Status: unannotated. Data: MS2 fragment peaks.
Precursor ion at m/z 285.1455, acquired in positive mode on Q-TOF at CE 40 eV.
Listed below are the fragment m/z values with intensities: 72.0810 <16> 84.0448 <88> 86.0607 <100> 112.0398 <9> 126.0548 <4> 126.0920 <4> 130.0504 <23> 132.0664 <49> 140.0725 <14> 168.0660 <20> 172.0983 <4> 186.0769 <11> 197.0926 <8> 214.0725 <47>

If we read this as [M+H]+, the neutral should be 285.1455 - 1.0073 = 284.1382 Da.
10 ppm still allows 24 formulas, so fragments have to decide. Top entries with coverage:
C14H16N6O -1.2 ppm, 68%
C13H20N2O5 +3.5 ppm, 96%
C11H22F2N2O2S +4.3 ppm, 81%
C8H18F2N6O3 -9.2 ppm, 77%
Preferred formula C13H20N2O5 -- +3.5 ppm, RDBE 5, strongest fragment support.
Fragment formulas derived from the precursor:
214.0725 C9H12NO5+, loss of C4H9N
186.0769 C8H12NO4+, loss of C5H9NO
168.0660 C8H10NO3+, loss of C5H11NO2
140.0725 C7H10NO2+, loss of C6H11NO3
132.0664 C5H10NO3+, loss of C8H11NO2
130.0504 C5H8NO3+, loss of C8H13NO2
86.0607 C4H8NO+, loss of C9H13NO4
84.0448 C4H6NO+, loss of C9H15NO4
72.0810 C4H10N+, loss of C9H11NO5
Observed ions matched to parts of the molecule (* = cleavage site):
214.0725 *C(=O)CC(*)C(=O)N1CCOCC1C(=O)O
132.0664 *N1CCOCC1C(=O)O
130.0504 *N1CCOCC1C(=O)O
72.0810 *CN(*)C(C)C
Pretty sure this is CC(C)N1CC(C(=O)N2CCOCC2C(=O)O)CC1=O - formula checks out as C13H20N2O5.
